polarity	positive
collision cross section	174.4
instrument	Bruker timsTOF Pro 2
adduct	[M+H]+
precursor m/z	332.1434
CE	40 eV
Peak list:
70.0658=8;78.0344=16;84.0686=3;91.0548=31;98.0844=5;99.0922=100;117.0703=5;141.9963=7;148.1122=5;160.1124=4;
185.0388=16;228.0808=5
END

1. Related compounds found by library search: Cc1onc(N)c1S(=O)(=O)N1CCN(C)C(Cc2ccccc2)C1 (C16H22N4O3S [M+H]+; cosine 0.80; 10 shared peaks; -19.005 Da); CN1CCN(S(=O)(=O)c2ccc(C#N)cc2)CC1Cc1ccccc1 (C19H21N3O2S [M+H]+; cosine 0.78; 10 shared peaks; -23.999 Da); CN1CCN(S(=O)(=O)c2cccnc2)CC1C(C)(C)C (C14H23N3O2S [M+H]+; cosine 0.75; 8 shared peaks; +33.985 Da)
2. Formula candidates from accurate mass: C17H21N3O2S (+2.0 ppm), C15H26NO3PS (-3.0 ppm), C19H19F2NO2 (-6.8 ppm); 53 CHNOPSFCl formulas within 10 ppm
3. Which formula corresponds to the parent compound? C17H21N3O2S
4. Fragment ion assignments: 148.1122 C10H14N+, 141.9963 C5H4NO2S+, 117.0703 C9H9+, 99.0922 C5H11N2+, 98.0844 C5H10N2+, 91.0548 C7H7+, 78.0344 C5H4N+, 70.0658 C4H8N+
5. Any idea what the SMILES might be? CN1CCN(S(=O)(=O)c2cccnc2)C(Cc2ccccc2)C1
